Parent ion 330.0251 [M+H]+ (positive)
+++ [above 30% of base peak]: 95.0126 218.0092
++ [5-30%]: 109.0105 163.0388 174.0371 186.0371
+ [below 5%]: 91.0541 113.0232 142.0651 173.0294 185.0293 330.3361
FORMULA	C16H11NO3S2
FRAGMENTS	218.0092 C11H8NS2+; 163.0388 C9H7O3+; 95.0126 C5H3O2+
SMILES	O=C(OCC#CCSc1nc2ccccc2s1)c1ccco1
INSTRUMENT	Orbitrap ID-X
COLLISION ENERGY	NCE 30
